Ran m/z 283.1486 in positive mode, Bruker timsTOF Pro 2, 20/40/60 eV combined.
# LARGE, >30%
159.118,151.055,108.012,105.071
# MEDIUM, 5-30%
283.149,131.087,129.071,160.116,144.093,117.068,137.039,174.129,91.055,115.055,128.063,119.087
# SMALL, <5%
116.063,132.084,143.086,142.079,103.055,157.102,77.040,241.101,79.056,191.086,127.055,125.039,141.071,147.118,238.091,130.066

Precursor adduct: [M+H]+. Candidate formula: C14H22N2O2S. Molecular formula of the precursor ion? C14H23N2O2S+. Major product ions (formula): 174.129 C12H16N+; 159.118 C12H15+; 144.093 C11H12+; 131.087 C10H11+; 129.071 C10H9+; 108.012 C2H6NO2S+; 105.071 C8H9+; 91.055 C7H7+. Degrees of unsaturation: 5. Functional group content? sulfonamide; benzene ring; pyrrolidine. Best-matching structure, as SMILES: Cc1ccccc1C1CC(C)N(S(=O)(=O)N(C)C)C1.
